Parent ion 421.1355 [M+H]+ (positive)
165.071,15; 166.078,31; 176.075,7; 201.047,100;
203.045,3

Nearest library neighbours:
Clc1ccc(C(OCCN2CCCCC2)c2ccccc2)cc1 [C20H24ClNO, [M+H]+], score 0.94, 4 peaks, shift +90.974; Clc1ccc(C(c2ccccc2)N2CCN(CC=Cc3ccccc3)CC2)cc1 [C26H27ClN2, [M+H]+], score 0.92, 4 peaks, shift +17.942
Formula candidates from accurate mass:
C13H25N8O2PS2 (+0.6 ppm), C11H26ClN6O7P (-1.6 ppm), C21H25ClN2O3S (+1.9 ppm), C19H16N8O4 (-2.9 ppm), C17H21FN8S2 (-7.7 ppm); 214 CHNOPSFCl formulas within 10 ppm
Chemical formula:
C21H25ClN2O3S
Q: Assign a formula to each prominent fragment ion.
201.047 C13H10Cl+, 166.078 C13H10+, 165.071 C13H9+
Proposed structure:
C(NC(=O)CN(CC)C1CCS(=O)(=O)C1)(c1ccccc1)c1ccc(Cl)cc1
Instrument:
Bruker timsTOF Pro 2
Energy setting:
40 eV
CCS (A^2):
201.3
